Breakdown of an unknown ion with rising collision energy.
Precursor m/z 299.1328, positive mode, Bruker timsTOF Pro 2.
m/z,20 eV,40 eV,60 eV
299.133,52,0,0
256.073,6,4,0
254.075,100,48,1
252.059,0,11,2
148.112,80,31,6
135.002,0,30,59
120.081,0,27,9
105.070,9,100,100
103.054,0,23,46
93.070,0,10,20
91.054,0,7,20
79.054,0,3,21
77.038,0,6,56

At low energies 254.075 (C14H12N3S+) dominates the spectrum; 105.070 (C8H9+) does so at high energies.
1. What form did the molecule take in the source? [M+H]+
2. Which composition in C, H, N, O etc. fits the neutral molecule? C16H18N4S
3. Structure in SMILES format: CN(C)Cc1ccccc1CNc1ncnc2ccsc12
